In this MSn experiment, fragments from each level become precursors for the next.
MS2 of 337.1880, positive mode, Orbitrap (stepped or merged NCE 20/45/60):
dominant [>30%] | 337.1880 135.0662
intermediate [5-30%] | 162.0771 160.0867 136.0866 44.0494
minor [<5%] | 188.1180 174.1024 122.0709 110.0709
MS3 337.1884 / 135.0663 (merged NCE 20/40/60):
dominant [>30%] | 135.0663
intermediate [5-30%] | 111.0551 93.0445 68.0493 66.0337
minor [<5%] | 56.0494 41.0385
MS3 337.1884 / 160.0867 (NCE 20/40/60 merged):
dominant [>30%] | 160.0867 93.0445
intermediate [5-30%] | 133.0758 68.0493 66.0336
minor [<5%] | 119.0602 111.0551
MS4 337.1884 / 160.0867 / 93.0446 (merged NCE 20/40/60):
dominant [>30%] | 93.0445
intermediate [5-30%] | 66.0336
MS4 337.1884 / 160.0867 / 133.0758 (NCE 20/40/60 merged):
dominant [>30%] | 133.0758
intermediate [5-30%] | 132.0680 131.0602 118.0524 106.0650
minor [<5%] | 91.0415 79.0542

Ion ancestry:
C17H21N8+, minus C11H14N4 gives C6H7N4+
C17H21N8+, minus C8H11N5 gives C9H10N3+, minus C4H5N gives C5H5N2+
C17H21N8+, minus C8H11N5 gives C9H10N3+, minus CHN gives C8H9N2+
Question: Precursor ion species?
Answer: [M+H]+
Question: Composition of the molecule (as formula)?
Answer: C17H20N8
Question: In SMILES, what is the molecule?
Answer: Cc1ccnc(N2CC3CN(c4cc(C)nc5ncnn45)CC3C2)n1
